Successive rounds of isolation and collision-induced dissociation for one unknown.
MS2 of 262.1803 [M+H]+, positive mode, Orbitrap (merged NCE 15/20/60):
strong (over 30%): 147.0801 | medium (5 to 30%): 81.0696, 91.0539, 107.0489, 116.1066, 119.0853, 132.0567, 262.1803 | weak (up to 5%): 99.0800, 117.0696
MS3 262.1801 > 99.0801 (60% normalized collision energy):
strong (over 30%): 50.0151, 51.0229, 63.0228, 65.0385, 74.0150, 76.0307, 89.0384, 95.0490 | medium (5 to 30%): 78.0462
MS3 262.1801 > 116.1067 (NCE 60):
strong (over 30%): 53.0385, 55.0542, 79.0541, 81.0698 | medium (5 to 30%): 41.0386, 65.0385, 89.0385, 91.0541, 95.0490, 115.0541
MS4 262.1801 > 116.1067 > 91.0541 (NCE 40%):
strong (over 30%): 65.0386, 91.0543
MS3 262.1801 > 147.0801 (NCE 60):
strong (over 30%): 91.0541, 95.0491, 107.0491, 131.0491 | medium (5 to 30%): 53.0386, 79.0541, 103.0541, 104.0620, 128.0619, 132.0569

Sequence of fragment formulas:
C16H24NO2+ -(C10H13NO)-> C6H11O+
C16H24NO2+ -(C10H10O)-> C6H14NO+
C16H24NO2+ -(C6H13NO)-> C10H11O+
Deduce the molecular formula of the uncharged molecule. C16H23NO2. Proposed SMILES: Oc1ccc2c(c1)C(NC1CCC(O)CC1)CCC2.
